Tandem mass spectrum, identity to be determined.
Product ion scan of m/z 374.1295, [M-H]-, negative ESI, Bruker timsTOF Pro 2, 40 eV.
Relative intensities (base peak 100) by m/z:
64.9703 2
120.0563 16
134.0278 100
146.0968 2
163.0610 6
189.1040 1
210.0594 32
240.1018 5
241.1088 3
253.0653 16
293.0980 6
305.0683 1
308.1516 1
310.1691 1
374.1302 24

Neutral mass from [M-H]-: 374.1295 + 1.0073 = 375.1368 Da.
Accurate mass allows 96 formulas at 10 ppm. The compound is C17H21N5O3S (+0.7 ppm, 10 rings plus double bonds).
Proposed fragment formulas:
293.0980 C14H17N2O3S-, loss of C3H3N3
253.0653 C11H13N2O3S-, loss of C6H7N3
210.0594 C10H12NO2S-, loss of C7H8N4O
163.0610 C7H7N4O-, loss of C10H13NO2S
134.0278 C4H8NO2S-, loss of C13H12N4O
120.0563 C6H6N3-, loss of C11H14N2O3S
Pieces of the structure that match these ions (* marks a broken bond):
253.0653 *NC(=O)c1cccc(S(=O)(=O)NCC2CC2)c1
210.0594 *c1cccc(S(=O)(=O)NCC2CC2)c1
163.0610 *C(=O)NC1CCc2ncnn2C1
134.0278 *S(=O)(=O)NCC1CC1
Annotation: O=C(NC1CCc2ncnn2C1)c1cccc(S(=O)(=O)NCC2CC2)c1, C17H21N5O3S
